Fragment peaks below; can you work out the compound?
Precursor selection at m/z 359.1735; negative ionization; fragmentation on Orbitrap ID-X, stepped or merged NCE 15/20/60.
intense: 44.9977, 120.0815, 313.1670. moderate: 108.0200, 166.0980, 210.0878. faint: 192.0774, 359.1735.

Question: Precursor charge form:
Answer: [M+HCOO]-
Question: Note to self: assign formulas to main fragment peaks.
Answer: 313.1670 C17H21N4O2-; 192.0774 C9H10N3O2-; 166.0980 C8H12N3O-; 120.0815 C8H10N-; 108.0200 C4H2N3O-
Question: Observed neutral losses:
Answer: CH2O2 (formic acid from the adduct) to 313.1670
Question: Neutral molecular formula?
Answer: C17H22N4O2
Question: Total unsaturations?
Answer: 9
Question: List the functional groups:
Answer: urea; benzene ring; pyrazole
Question: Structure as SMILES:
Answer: Cc1ccc(NC(=O)Nc2cnn(C3CCOCC3)c2)cc1C
